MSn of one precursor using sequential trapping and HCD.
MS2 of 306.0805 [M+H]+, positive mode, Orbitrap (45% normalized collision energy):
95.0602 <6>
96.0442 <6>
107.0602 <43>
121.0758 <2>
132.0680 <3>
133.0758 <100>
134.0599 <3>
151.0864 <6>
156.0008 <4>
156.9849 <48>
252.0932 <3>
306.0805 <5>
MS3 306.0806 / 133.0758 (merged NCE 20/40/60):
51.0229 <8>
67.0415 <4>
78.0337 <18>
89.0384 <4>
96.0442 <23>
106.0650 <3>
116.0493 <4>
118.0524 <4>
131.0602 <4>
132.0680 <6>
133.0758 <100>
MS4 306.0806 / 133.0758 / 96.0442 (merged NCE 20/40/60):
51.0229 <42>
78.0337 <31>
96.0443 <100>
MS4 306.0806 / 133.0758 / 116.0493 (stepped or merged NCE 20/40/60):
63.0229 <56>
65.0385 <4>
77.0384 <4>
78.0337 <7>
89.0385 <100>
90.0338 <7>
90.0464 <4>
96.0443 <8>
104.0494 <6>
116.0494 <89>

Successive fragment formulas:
C15H14ClFN3O+, minus C7H5ClFNO gives C8H9N2+, minus H3N gives C8H6N+
1. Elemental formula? C15H13ClFN3O
2. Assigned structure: O=C(NC1CN(c2ccccn2)C1)c1ccc(F)cc1Cl
3. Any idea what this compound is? 2-chloro-4-fluoro-N-[1-(pyridin-2-yl)azetidin-3-yl]benzamide
